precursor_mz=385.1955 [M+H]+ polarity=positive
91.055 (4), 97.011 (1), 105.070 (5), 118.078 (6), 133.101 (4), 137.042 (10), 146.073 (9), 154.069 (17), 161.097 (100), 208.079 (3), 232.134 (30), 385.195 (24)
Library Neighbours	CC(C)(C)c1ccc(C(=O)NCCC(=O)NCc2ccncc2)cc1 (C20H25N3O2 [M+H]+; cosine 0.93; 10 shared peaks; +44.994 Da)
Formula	C22H28N2O2S
Fragments	232.134 C14H18NO2+, 161.097 C11H13O+, 154.069 C8H12NS+, 146.073 C10H10O+, 137.042 C8H9S+
Smiles	CC(C)(C)c1ccc(C(=O)NCCC(=O)N2CCCC2c2cccs2)cc1
Instrument	Bruker timsTOF Pro 2
Collision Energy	stepped 20/40/60 eV
Ccs	203.8
